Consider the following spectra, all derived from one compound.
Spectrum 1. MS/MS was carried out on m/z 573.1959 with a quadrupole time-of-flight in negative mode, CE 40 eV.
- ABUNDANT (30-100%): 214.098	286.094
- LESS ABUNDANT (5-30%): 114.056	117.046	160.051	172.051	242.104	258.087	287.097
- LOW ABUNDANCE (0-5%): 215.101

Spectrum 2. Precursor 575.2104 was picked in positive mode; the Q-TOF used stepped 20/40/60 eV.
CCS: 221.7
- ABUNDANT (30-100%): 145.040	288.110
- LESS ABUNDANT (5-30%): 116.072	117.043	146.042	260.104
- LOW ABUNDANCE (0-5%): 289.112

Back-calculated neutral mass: 287.1016 from 573.1959 as [2M-H]-; 287.1016 from 575.2104 as [2M+H]+.
{"formula": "C13H13N5O3", "fragments": "from the [2M+H]+ precursor, 288.110 C13H14N5O3+, 116.072 C5H10NO2+", "smiles": "C1CN(C(=O)c2ccc(-n3cnnn3)cc2)CC1C(=O)O", "name": "1-[4-(1H-1,2,3,4-tetrazol-1-yl)benzoyl]pyrrolidine-3-carboxylic acid"}
